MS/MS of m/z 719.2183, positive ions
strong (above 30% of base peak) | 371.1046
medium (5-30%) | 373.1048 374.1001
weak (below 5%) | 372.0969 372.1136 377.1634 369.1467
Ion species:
[2M+Na]+
Predicted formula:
C17H20N2O4S
Instrument:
Bruker timsTOF Pro 2
Which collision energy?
20 eV
Collision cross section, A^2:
268.8
